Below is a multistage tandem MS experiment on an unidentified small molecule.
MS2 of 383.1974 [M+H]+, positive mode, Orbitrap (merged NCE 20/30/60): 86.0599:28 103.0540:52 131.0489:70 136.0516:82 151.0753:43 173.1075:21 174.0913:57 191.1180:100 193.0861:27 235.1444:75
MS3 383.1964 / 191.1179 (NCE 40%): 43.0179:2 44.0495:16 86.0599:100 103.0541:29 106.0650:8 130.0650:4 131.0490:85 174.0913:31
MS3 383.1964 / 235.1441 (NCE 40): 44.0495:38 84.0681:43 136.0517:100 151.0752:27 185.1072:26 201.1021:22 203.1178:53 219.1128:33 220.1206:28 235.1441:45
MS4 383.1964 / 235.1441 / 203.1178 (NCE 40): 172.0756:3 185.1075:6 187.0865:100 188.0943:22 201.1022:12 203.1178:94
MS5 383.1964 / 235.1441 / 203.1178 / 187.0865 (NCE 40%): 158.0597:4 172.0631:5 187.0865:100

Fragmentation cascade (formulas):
C22H27N2O4+, minus C11H12O3 gives C11H15N2O+
C22H27N2O4+, minus C9H8O2 gives C13H19N2O2+, minus CH4O gives C12H15N2O+, minus CH4 gives C11H11N2O+
Q: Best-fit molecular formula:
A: C22H26N2O4
Q: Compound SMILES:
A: C(Cc1cccc(OC)c1OC)C(=O)N1CCNC(=O)CC1c1ccccc1
